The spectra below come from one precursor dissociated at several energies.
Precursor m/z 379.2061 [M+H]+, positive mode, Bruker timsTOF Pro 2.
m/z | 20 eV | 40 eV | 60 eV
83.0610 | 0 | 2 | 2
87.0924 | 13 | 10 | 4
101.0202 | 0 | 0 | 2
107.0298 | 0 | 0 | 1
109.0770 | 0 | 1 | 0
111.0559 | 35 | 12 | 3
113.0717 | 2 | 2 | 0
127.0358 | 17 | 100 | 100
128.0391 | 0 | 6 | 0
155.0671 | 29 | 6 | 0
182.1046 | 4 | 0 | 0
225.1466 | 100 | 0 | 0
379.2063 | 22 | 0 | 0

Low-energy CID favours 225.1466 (C9H17N6O+), whereas high-energy CID favours 127.0358 (C7H5F2+).
1. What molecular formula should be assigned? C18H24F2N6O
2. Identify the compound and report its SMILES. CCC(c1ccc(F)cc1F)N1CCN(C(=O)c2cn(CCN)nn2)CC1
